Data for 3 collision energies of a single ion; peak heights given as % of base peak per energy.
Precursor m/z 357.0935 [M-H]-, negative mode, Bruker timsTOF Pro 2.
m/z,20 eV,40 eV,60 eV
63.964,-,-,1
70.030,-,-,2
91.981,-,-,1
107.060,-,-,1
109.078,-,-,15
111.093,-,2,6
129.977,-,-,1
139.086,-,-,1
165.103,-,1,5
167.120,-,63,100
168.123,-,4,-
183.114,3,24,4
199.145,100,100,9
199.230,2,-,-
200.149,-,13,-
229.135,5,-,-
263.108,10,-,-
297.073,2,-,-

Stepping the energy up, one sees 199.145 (C10H19N2O2-) lose its lead to 167.120 (C9H15N2O-).
formula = C12H20F2N2O6S
smiles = O=C(O)C(C)(OC)C(=O)NCC1CCN(S(=O)(=O)C(F)F)CC1
